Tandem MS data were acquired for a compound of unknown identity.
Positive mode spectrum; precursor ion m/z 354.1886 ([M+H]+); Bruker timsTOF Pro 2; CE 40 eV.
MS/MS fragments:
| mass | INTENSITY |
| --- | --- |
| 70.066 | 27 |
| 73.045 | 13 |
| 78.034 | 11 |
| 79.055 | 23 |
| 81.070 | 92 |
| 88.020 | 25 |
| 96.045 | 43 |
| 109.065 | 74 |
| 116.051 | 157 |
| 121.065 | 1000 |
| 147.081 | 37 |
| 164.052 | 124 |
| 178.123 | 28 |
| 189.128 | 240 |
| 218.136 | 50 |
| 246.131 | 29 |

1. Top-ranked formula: C19H25F2NO3
2. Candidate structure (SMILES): COc1ccc(C2(C(=O)N3CCC(OC(F)F)C3)CCCCC2)cc1
3. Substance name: (3S)-3-(difluoromethoxy)-1-[1-(4-methoxyphenyl)cyclohexanecarbonyl]pyrrolidine
